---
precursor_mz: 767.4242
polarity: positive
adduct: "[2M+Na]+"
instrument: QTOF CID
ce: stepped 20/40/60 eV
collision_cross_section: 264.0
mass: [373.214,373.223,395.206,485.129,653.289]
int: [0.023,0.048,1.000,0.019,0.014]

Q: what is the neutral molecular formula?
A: C20H28N4O3
Q: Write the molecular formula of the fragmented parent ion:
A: C40H56N8NaO6+
